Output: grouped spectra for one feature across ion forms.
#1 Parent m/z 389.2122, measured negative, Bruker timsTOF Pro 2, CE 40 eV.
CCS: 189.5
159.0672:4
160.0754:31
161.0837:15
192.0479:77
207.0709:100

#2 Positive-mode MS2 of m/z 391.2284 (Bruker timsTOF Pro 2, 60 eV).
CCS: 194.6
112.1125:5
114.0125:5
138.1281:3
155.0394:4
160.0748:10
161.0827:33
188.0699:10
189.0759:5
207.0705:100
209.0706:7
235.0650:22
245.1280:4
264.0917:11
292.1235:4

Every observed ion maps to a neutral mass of 390.2195 from 389.2122 as [M-H]-; 390.2211 from 391.2284 as [M+H]+.
Formula: C19H30N6OS
Fragments: from the [M-H]- precursor, 207.0709 C9H11N4S-; 161.0837 C8H9N4-; 159.0672 C8H7N4-
Smiles: C(C(=O)NCCCN1CCCCC1C)c1c(C)nc2nc(SC)nn2c1C
